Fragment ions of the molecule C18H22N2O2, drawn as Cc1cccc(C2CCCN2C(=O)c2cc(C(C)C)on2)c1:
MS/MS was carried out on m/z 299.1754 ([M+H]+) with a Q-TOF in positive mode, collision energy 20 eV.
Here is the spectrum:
124.076[23] 138.056[50](C7H8NO2+) 139.087[22](C7H11N2O+) 145.102[1000](C11H13+) 155.082[109](C7H11N2O2+) 167.082[235](C8H11N2O2+) 207.113[79](C11H15N2O2+) 299.176[362](C18H23N2O2+)
CCS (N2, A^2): 169.0
